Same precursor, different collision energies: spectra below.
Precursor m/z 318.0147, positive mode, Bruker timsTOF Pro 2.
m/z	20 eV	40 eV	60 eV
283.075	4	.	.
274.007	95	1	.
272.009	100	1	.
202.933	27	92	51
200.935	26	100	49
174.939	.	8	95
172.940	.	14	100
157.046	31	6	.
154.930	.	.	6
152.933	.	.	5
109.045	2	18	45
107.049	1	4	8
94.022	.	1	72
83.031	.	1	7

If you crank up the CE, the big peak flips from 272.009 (C11H12BrFNO+) to 172.940 (C6H3BrF+).
What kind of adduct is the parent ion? [M+H]+. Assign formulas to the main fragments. 272.009 C11H12BrFNO+, 200.935 C7H3BrFO+, 172.940 C6H3BrF+, 109.045 C7H6F+, 94.022 C6H3F+. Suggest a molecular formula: C12H13BrFNO3. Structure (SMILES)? CC(C)C(NC(=O)c1cc(Br)ccc1F)C(=O)O.
